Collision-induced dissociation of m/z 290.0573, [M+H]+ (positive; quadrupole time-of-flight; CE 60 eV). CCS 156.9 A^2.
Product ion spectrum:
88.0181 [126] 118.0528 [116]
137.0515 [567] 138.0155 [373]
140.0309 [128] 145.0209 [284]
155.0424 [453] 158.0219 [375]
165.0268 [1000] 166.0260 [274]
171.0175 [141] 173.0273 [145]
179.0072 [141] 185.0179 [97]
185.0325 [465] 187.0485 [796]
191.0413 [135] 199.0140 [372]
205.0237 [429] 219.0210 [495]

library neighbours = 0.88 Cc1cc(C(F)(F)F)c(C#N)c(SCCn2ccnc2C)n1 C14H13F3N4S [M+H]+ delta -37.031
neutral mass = 289.0497
candidate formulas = C11H10F3N3OS (+1.2 ppm), C15H12ClNO3 (-1.9 ppm), C8H11F4N3O2S (-2.7 ppm), C7H10F3N3O6 (-7.4 ppm); 51 CHNOPSFCl formulas within 10 ppm
formula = C11H10F3N3OS
smiles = Cc1cc(C(F)(F)F)c(C#N)c(SC(C)C(N)=O)n1
